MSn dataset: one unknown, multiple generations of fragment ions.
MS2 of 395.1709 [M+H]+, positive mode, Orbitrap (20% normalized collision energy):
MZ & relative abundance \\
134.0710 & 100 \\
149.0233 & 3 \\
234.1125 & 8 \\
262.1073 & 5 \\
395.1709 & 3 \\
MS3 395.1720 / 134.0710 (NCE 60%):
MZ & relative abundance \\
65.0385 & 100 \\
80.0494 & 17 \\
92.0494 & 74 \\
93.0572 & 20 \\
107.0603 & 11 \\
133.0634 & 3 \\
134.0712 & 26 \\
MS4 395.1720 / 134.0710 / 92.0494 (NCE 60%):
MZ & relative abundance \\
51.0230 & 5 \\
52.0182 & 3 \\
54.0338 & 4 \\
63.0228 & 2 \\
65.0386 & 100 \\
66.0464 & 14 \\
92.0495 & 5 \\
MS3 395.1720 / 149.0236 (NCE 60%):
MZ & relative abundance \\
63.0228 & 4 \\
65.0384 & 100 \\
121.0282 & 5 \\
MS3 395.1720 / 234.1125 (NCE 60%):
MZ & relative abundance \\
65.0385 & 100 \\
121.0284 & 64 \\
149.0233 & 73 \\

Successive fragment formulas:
C21H23N4O4+, minus C14H15NO4 gives C7H8N3+, minus CH2N2 gives C6H6N+
C21H23N4O4+, minus C13H18N4O gives C8H5O3+
C21H23N4O4+, minus C8H7N3O gives C13H16NO3+
Elemental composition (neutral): C21H22N4O4. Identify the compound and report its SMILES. CCC(C)C(NC(=O)c1ccc2c(c1)OCO2)C(=O)Nc1nc2ccccc2[nH]1. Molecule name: N-(1H-1,3-BENZODIAZOL-2-YL)-2-[(2H-1,3-BENZODIOXOL-5-YL)FORMAMIDO]-3-METHYLPENTANAMIDE.
